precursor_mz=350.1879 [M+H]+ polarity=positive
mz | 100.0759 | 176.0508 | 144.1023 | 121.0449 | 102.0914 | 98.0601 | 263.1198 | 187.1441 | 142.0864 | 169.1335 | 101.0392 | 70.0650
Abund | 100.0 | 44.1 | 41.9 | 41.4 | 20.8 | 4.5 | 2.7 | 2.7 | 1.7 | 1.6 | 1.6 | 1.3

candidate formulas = C19H28NO3P (-0.2 ppm), C18H24FN3O3 (+1.3 ppm), C14H28F4NO2P (+3.6 ppm), C13H25ClFN7O (+3.7 ppm); 38 CHNOPSFCl formulas within 10 ppm
formula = C18H24FN3O3
fragments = 176.0508 C10H7FNO+; 144.1023 C7H14NO2+; 102.0914 C5H12NO+; 100.0759 C5H10NO+; 98.0601 C5H8NO+
groups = alcohol; tertiary amine; benzene ring; morpholine; aryl fluoride
smiles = CN(Cc1ncc(-c2ccccc2F)o1)CC(O)CN1CCOCC1
instrument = Bruker timsTOF Pro 2
collision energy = 40 eV
ccs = 182.5
